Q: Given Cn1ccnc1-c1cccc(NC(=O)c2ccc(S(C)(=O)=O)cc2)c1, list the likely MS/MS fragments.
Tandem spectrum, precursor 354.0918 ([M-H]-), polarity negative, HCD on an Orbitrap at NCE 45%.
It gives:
41.9980 3 CNO-
63.9619 8 O2S-
78.9854 15 CH3O2S-
139.9932 13
155.0166 100 C7H7O2S-
170.0718 4 C10H8N3-
198.0666 7 C11H8N3O-
274.0982 3 C17H12N3O-
275.1058 5 C17H13N3O-
354.0908 4 C18H16N3O3S-
